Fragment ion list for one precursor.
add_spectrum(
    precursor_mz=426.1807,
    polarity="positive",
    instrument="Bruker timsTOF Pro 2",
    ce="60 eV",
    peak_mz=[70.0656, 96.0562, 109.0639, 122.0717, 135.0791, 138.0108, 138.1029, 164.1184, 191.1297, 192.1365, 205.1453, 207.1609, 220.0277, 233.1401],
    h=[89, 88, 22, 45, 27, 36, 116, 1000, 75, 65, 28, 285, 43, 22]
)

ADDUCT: [M+H]+
FORMULA: C21H24ClN7O
GROUPS: urea; benzene ring; pyrazole; aryl chloride
SMILES: CC1c2nnc(C3CCCC3)n2CCN1C(=O)Nc1cnn(-c2ccccc2Cl)c1
